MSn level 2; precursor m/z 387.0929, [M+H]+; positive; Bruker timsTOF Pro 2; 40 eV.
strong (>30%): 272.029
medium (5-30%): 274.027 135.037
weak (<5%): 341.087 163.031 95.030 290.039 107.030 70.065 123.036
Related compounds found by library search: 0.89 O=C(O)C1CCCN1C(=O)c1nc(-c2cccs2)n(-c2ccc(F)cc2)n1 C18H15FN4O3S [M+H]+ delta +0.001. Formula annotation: C18H15FN4O3S. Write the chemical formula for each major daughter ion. 341.087 C17H14FN4OS+; 274.027 C12H8N3O3S+; 272.029 C13H7FN3OS+. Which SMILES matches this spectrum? s1cccc1-c1nc(C(=O)N2CCCC2C(=O)O)nn1-c1cccc(F)c1.
